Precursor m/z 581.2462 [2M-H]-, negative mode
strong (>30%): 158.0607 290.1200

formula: C16H18FNO3
fragments: 290.1200 C16H17FNO3-, 158.0607 C10H8NO-
name: 1-[1-(2-fluorophenyl)cyclopropanecarbonyl]piperidine-3-carboxylic acid
smiles: O=C(O)C1CCCN(C(=O)C2(c3ccccc3F)CC2)C1
instrument: Bruker timsTOF Pro 2
collision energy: 60 eV
ccs: 232.1
